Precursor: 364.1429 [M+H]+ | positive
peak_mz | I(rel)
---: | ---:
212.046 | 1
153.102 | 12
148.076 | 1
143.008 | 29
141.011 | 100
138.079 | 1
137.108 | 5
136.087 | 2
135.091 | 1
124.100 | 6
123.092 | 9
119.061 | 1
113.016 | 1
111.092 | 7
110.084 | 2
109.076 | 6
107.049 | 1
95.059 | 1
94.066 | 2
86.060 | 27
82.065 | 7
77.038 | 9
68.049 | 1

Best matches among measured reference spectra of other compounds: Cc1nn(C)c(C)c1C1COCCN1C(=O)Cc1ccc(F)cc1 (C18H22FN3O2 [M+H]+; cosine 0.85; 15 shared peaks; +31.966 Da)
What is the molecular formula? C18H22ClN3O3
Parent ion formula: C18H23ClN3O3+
Identify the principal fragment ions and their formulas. 153.102 C8H13N2O+, 141.011 C7H6ClO+, 123.092 C7H11N2+, 86.060 C4H8NO+, 77.038 C6H5+
Can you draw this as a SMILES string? Cc1nn(C)c(C)c1C1COCCN1C(=O)Cc1ccc(O)cc1Cl
Instrument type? Bruker timsTOF Pro 2
Which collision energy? 60 eV
CCS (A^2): 182.6
